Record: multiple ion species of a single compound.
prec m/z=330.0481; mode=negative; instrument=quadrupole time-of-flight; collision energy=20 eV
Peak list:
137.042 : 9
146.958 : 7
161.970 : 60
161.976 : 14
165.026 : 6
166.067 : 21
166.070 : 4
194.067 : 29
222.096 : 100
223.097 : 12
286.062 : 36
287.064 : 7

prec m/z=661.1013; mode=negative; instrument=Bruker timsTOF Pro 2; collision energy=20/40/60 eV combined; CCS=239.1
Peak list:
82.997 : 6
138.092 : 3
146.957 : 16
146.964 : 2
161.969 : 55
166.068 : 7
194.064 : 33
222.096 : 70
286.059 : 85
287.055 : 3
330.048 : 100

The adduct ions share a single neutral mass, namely 331.0554 from 330.0481 as [M-H]-, 331.0543 from 661.1013 as [2M-H]-.
Formula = C13H17NO5S2
Fragments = from the [M-H]- precursor, 161.970 C4H4NO2S2-; 146.958 C4H3O2S2-
Smiles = O=C(O)c1cc(S(=O)(=O)N2CCC(C3(O)CC3)CC2)cs1
